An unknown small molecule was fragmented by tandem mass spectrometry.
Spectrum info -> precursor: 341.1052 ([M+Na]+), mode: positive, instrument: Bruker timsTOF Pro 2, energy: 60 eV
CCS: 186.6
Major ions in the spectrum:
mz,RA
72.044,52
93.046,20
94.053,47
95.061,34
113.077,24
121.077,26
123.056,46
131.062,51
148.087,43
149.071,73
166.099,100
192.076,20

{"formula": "C15H18N4O2S", "smiles": "CCCc1ncc(C(=O)Nc2cccc(NC(=O)NC)c2)s1", "name": "N-{3-[(methylcarbamoyl)amino]phenyl}-2-propyl-1,3-thiazole-5-carboxamide"}
